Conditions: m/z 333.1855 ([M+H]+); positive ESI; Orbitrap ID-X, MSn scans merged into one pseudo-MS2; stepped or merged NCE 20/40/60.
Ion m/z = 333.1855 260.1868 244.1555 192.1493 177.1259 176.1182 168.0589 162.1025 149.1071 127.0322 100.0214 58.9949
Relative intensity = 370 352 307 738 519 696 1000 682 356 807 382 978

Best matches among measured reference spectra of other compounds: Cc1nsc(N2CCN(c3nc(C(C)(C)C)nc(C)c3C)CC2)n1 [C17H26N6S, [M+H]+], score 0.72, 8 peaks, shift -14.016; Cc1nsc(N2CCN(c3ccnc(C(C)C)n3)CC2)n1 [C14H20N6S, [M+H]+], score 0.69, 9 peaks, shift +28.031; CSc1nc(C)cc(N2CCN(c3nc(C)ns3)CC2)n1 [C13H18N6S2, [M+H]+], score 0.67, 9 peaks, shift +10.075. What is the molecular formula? C16H24N6S. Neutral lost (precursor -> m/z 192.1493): C5H7N3S. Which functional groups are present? piperazine, pyrimidine. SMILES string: Cc1nc(N2CCN(c3nc(C)ns3)CC2)cc(C(C)(C)C)n1.
